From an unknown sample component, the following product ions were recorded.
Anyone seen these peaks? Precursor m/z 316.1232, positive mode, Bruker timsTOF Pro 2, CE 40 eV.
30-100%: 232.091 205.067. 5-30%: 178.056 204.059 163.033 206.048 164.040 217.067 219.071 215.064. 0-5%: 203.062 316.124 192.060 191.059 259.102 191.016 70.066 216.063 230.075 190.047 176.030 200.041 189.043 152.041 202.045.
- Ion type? [M+H]+
- Based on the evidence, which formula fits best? C15H17N5OS
- Notes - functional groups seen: aniline nitrogen; pyrrolidine; thiophene; pyrimidine
- Report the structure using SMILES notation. CCc1cc2c(N3CCCC3c3nc(C)no3)ncnc2s1
